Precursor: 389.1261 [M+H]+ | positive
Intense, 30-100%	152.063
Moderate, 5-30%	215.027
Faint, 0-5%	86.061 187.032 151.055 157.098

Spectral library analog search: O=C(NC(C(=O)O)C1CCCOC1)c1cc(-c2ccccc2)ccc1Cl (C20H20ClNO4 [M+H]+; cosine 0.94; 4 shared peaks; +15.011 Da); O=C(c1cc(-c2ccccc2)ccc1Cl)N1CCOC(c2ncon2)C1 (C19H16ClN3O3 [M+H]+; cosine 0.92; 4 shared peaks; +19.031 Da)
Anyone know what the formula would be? C20H21ClN2O4
What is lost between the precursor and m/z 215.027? C7H14N2O3
Suggested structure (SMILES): CC(=O)NCCN(C(=O)c1cc(-c2ccccc2)ccc1Cl)C(C)C(=O)O
Instrument: Bruker timsTOF Pro 2
Energy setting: 60 eV
Collision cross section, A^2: 192.2
